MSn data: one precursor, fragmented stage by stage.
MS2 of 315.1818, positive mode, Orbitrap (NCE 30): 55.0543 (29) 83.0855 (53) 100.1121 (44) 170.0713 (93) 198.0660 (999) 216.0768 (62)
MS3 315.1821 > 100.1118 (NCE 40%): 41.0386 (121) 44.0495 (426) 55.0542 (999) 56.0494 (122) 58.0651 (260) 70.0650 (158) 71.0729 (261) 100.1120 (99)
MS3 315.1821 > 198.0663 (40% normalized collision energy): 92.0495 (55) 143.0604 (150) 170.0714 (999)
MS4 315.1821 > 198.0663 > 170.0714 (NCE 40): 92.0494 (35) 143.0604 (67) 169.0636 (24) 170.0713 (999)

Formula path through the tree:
C17H23N4O2+ -(C11H9N3O2)-> C6H14N+
C17H23N4O2+ -(C6H15NO)-> C11H8N3O+ -(CO)-> C10H8N3+
Q: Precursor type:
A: [M+H]+
Q: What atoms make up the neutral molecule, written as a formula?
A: C17H22N4O2
Q: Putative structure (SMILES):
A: CCC(C)C(CO)NC(=O)c1cccc(Nc2ncccn2)c1
